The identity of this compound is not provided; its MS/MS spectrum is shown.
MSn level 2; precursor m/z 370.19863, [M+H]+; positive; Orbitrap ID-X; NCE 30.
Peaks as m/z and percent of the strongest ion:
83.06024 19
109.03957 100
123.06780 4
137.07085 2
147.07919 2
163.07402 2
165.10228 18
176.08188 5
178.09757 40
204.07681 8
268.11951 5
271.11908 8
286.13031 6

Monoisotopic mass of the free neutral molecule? 369.1913. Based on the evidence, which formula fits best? C18H23N7O2. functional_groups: amide; methoxy; benzene ring; pyrazole. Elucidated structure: COc1ccc(NC(=O)c2cnn(C(C)(C)C)c2C)cc1-n1nnnc1C.
